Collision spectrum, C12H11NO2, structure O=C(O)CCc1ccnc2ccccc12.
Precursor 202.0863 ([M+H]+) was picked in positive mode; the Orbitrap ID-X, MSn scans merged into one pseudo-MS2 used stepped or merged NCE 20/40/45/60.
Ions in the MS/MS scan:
89.0385/71  115.0541/376  117.0572/72
142.0651/173  143.0728/999  154.0650/153
156.0806/439  202.0863/774
